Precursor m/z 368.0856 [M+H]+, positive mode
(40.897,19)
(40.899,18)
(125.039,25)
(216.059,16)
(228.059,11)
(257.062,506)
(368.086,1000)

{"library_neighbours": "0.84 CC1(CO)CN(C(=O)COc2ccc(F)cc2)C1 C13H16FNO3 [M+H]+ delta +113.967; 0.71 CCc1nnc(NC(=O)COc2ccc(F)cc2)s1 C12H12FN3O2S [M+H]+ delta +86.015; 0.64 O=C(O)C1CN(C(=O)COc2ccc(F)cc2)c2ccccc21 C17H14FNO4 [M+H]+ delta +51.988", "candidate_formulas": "C14H15ClFN7S (+0.3 ppm), C19H14FN3O2S (-2.0 ppm), C11H13ClF3N7O2 (+3.2 ppm), C16H16Cl2FN5 (+4.5 ppm); 71 CHNOPSFCl formulas within 5 ppm", "formula": "C19H14FN3O2S", "precursor_ion": "C19H15FN3O2S+", "smiles": "Cc1nc(-c2cccc(-c3noc(COc4ccc(F)cc4)n3)c2)cs1", "instrument": "Orbitrap ID-X", "collision_energy": "NCE 20%"}
